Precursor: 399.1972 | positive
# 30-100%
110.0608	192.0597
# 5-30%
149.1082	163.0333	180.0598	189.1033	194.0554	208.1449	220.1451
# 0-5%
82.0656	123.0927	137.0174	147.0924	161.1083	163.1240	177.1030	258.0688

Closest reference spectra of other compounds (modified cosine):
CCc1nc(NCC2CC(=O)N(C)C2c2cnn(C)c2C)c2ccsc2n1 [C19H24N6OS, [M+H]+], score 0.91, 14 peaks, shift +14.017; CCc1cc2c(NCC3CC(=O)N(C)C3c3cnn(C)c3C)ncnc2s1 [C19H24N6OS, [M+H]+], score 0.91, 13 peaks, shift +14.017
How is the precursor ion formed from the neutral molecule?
[M+H]+
neutral_monoisotopic_mass:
398.1889
MolecularFormula:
C20H26N6OS
SMILES:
CCc1nc(NCC2CC(=O)N(C)C2c2c(C)nn(C)c2C)c2ccsc2n1
Which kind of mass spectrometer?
Bruker timsTOF Pro 2
CE:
40 eV
Collision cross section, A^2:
199.1
